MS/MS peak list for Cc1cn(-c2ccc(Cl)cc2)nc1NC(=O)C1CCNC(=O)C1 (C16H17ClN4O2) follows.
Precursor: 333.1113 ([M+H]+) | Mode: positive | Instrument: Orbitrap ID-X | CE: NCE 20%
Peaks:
126.0549 467
208.0638 999
315.1010 53
333.1115 317
